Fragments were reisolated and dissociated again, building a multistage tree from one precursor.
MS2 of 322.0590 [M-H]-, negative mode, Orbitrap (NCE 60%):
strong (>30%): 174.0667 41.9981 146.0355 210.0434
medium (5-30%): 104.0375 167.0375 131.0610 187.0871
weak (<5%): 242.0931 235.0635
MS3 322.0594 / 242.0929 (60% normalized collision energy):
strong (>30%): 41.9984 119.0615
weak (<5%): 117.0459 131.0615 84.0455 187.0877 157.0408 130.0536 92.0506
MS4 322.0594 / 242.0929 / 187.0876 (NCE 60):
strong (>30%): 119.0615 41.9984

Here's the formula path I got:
C14H13ClN3O4-, minus CHClO2 gives C13H12N3O2-, minus C2HNO gives C11H11N2O-
What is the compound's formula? C14H14ClN3O4
Putative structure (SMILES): O=C1NCCN1c1cc(NC(=O)C2(C(=O)O)CC2)ccc1Cl
